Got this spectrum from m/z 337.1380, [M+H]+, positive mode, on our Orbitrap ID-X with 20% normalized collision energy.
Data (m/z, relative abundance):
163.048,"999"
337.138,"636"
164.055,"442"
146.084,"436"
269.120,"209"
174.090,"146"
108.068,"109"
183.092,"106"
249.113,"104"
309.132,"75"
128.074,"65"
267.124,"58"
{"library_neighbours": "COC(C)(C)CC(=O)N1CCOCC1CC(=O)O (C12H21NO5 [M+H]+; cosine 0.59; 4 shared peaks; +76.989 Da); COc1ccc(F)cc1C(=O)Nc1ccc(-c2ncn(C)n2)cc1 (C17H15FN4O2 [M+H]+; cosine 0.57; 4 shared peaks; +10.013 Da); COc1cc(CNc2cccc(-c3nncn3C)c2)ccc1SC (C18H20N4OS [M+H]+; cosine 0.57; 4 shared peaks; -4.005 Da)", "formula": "C15H15F3N6", "fragments": "174.090 C9H10N4+, 164.055 C6H7F3N2+, 163.048 C6H6F3N2+", "smiles": "CNc1cccc(-c2cn(Cc3cc(C(F)(F)F)nn3C)nn2)c1"}
